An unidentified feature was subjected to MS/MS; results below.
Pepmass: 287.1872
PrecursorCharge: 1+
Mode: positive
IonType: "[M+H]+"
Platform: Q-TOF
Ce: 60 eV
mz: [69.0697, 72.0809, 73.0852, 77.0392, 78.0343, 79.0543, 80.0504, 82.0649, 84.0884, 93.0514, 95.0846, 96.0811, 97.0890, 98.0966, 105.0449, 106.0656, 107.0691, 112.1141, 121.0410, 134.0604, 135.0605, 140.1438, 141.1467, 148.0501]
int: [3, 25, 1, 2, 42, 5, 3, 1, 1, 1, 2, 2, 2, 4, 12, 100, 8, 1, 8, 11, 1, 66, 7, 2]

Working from [M+H]+: M = 287.1872 - 1.0073 = 286.1799 Da.
Of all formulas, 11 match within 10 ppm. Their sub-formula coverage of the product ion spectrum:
C16H22N4O +2.0 ppm, 90%
C13H23FN4O2 -2.0 ppm, 87%
C9H19FN10 +7.4 ppm, 87%
Going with C16H22N4O here - most fragments fit it, +2.0 ppm off, RDBE 8.
Main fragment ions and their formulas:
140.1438 C9H18N+, loss of C7H5N3O
121.0410 C6H5N2O+, loss of C10H18N2
79.0543 C6H7+, loss of C10H16N4O
78.0343 C5H4N+, loss of C11H19N3O
72.0809 C4H10N+, loss of C12H13N3O
Structural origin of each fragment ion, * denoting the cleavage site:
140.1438 *C(C)N1CCCC(CC)C1
78.0343 *c1ccncc1
Solution: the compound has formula C16H22N4O and SMILES CCC1CCCN(C(C)c2nc(-c3ccncc3)no2)C1.
